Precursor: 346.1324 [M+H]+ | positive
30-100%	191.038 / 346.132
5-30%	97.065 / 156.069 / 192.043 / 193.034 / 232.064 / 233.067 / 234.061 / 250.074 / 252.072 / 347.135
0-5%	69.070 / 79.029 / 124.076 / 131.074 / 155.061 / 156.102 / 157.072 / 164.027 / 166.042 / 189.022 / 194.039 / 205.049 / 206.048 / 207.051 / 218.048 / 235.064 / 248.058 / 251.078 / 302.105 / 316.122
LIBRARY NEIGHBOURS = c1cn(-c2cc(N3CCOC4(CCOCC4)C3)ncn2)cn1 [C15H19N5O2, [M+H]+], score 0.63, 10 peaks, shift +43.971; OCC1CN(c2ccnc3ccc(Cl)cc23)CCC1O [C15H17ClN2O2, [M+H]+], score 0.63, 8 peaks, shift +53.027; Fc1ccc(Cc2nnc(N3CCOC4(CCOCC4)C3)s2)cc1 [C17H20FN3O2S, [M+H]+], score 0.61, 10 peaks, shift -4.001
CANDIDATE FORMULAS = C12H24FNO7S (-1.8 ppm), C18H20ClN3O2 (+2.1 ppm), C14H18F3N5S (+4.7 ppm), C19H23NOS2 (+8.7 ppm), C12H19N5O7 (-9.6 ppm); 67 CHNOPSFCl formulas within 10 ppm
FORMULA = C18H20ClN3O2
PRECURSOR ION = C18H21ClN3O2+
SMILES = Clc1ccccc1-c1ccc(N2CCOC3(CCOCC3)C2)nn1
INSTRUMENT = Bruker timsTOF Pro 2
COLLISION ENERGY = 40 eV
CCS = 183.6
